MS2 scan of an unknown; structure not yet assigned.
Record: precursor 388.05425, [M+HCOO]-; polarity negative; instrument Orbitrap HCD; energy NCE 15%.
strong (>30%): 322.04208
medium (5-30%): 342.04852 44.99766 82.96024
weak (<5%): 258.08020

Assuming [M+HCOO]-, what neutral mass results? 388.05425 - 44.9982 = 343.0560 Da.
Formula: C14H15ClFN3O2S, +0.9 ppm, RDBE 8 (one of 53 candidates at 5 ppm).
Annotated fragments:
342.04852 C14H14ClFN3O2S-, loss of formic acid from the adduct (CH2O2)
322.04208 C14H13ClN3O2S-, loss of CH3FO2
These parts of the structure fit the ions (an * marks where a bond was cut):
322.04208 *c1ccc(Cl)cc1S(=O)(=O)N1CCCC(c2ncc[nH]2)C1
Our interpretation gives 1-(5-chloro-2-fluorobenzenesulfonyl)-3-(1H-imidazol-2-yl)piperidine (C14H15ClFN3O2S): O=S(=O)(c1cc(Cl)ccc1F)N1CCCC(c2ncc[nH]2)C1
